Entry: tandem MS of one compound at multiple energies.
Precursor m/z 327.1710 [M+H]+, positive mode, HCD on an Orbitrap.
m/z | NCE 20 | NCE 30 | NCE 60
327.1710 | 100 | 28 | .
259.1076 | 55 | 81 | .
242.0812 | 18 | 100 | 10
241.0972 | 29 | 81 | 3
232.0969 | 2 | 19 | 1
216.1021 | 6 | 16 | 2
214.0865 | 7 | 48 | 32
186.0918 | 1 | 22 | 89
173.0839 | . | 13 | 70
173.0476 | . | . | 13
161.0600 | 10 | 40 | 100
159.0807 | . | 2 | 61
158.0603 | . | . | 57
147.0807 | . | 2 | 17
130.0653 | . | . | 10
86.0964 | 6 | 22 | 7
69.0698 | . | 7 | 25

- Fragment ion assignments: 259.1076 C14H15N2O3+; 242.0812 C14H12NO3+; 241.0972 C14H13N2O2+; 216.1021 C13H14NO2+; 214.0865 C13H12NO2+; 186.0918 C12H12NO+; 173.0839 C11H11NO+; 173.0476 C10H7NO2+
- What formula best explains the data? C19H22N2O3
- Structure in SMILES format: CC1Cc2cc(-c3cc(CC(=O)NC4CCCC4)no3)ccc2O1
